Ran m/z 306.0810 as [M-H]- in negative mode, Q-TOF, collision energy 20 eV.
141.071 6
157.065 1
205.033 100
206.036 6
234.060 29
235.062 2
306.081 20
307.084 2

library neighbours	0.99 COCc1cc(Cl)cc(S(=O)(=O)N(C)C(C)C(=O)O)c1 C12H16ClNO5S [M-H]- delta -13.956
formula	C15H17NO4S
fragments	234.060 C12H12NO2S-, 205.033 C11H9O2S-, 141.071 C11H9-
smiles	Cc1ccc2cc(S(=O)(=O)N(C)C(C)C(=O)O)ccc2c1
